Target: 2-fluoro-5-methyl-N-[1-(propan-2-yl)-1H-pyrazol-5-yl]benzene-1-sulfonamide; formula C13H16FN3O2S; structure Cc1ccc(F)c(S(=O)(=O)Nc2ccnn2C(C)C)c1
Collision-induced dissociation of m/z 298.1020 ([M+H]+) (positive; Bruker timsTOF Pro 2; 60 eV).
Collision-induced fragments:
82.040 23
83.029 24
83.047 100
85.044 4
89.038 6
95.029 4
96.037 5
108.037 7
109.011 9
109.045 51
116.050 8
129.017 8
134.040 14
135.048 17
136.055 10
143.061 7
157.012 11
160.056 5
163.067 29
175.054 5
CCS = 165.3
